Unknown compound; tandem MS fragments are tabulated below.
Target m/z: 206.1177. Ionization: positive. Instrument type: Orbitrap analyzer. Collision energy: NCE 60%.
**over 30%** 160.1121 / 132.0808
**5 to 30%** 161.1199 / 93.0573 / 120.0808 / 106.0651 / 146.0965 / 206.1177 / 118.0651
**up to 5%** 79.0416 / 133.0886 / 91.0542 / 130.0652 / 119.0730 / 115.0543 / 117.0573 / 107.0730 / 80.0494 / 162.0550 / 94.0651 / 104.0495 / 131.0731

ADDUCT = [M+H]+
FORMULA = C12H15NO2
SMILES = O=C(O)C1(c2cccnc2)CCCCC1
